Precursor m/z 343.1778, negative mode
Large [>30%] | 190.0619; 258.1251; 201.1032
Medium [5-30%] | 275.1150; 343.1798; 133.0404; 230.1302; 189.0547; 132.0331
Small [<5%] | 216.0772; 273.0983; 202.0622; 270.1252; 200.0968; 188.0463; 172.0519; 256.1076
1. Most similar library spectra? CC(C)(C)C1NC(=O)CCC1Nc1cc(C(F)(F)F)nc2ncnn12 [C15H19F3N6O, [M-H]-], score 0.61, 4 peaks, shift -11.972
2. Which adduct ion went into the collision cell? [M-H]-
3. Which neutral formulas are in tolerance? C18H24N4O3 (+0.7 ppm), C16H29N2O4P (-4.1 ppm), C13H24F4N4O2 (+4.5 ppm), C10H29ClN8OS (-6.6 ppm); 44 CHNOPSFCl formulas within 10 ppm
4. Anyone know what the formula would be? C18H24N4O3
5. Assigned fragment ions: 258.1251 C14H16N3O2-; 201.1032 C12H13N2O-; 190.0619 C9H8N3O2-
6. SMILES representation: CNC(=O)CCN(C)C(=O)c1ccc2c(c1)[nH]c(=O)n2C1CCCC1
7. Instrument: Bruker timsTOF Pro 2
8. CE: 40 eV
9. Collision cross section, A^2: 183.9
